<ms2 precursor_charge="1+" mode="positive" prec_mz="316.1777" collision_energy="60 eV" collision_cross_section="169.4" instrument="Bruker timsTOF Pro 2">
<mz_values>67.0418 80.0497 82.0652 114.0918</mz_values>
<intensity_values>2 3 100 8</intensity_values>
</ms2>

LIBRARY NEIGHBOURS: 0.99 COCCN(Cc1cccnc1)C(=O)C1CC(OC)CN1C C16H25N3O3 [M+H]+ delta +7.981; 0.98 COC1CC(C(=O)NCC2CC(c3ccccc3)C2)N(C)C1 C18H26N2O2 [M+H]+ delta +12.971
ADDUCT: [M+H]+
NEUTRAL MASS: 315.1695
CANDIDATE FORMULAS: C16H21N5O2 (+2.9 ppm), C10H23F2N5O4 (-4.4 ppm), C8H26ClN9S (-5.1 ppm), C13H27F2NO3S (+7.8 ppm), C21H21N3 (-9.9 ppm); 24 CHNOPSFCl formulas within 10 ppm
FORMULA: C16H21N5O2
RDBE: 9
SMILES: c1(NC(=O)C2CC(OC)CN2C)ccn(Cc2ccncc2)n1
